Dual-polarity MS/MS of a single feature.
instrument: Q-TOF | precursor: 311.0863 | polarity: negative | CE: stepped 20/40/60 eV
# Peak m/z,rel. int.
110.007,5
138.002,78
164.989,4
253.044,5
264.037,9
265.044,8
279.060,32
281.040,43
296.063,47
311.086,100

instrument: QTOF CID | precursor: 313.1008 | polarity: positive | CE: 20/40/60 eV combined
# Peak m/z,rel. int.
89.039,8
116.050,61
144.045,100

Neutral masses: 312.0936 from 311.0863 as [M-H]-; 312.0935 from 313.1008 as [M+H]+.
- Formula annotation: C17H16N2O2S
- Top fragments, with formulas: from the [M+H]+ precursor, 144.045 C9H6NO+; 116.050 C8H6N+; 89.039 C7H5+
- Structure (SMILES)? COc1cc(SC)ccc1NC(=O)c1cccc2cc[nH]c12
